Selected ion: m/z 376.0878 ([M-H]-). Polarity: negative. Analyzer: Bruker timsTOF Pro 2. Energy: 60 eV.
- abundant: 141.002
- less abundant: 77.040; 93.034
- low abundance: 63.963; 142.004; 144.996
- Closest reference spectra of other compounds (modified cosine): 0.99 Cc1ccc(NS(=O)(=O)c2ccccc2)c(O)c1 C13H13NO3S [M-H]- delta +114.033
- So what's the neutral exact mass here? 377.0933
- What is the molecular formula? C18H19NO6S
- formula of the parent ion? C18H18NO6S-
- Inferred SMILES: O=C(O)C1CCCN(C(=O)c2occc2CS(=O)(=O)c2ccccc2)C1
